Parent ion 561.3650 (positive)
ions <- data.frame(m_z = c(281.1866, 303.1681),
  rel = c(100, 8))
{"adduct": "[2M+H]+", "neutral_mass": "280.1787", "formula": "C15H24N2O3", "fragments": "281.1866 C15H25N2O3+", "instrument": "Bruker timsTOF Pro 2", "collision_energy": "20 eV", "ccs": "244.8"}
